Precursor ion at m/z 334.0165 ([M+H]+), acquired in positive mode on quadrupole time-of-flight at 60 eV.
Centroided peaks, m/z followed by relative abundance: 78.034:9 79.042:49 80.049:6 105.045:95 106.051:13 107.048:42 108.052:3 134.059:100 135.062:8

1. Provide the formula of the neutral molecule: C13H8ClN5O2S
2. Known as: N-(1H-1,2,3-benzotriazol-5-yl)-3-chloro-4-cyanobenzene-1-sulfonamide
3. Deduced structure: N#Cc1ccc(S(=O)(=O)Nc2ccc3[nH]nnc3c2)cc1Cl
